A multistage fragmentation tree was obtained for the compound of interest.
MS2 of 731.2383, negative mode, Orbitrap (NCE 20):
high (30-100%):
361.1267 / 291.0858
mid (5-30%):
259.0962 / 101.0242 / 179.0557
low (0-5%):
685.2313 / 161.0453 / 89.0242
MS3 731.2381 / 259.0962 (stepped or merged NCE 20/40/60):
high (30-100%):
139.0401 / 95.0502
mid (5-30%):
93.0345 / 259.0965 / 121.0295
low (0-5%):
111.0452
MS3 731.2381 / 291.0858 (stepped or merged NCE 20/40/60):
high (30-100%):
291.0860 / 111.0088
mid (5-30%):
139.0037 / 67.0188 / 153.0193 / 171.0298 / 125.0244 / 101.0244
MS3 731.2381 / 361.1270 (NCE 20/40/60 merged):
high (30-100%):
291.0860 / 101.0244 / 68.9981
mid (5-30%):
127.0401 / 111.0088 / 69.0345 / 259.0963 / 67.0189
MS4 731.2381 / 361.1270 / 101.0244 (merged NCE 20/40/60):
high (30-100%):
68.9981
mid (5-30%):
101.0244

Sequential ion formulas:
C32H43O19-, minus C17H28O15 gives C15H15O4-
C32H43O19-, minus C17H28O13 gives C15H15O6-
C32H43O19-, minus C13H22O12 gives C19H21O7-, minus C15H16O4 gives C4H5O3-
- What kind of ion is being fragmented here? [M+HCOO]-
- Top-ranked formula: C31H42O17
- Structure, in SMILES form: CC=C1C(OC2OC(COC3OC(CO)C(O)C(O)C3O)C(O)C(O)C2O)OC=C(C(=O)OC)C1CC(=O)OCCc1ccc(O)cc1
- Compound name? Excelside b
- Most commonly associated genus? Fraxinus
